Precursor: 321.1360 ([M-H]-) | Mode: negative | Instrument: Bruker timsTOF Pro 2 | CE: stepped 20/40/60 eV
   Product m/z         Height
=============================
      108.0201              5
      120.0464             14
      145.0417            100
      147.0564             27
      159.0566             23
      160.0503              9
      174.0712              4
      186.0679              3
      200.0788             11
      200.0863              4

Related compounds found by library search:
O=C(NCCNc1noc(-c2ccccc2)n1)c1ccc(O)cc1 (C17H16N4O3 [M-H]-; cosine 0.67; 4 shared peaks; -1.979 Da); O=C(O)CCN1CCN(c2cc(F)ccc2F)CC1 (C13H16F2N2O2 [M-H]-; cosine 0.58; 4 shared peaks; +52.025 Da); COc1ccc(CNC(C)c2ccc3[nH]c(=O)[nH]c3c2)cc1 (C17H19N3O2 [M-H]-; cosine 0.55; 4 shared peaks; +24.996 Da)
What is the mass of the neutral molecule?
322.1430
Formula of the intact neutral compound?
C18H18N4O2
Substructures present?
amide; benzene ring
Structure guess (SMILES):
Cc1cccc(C(=O)NCCNc2noc(-c3ccccc3)n2)c1
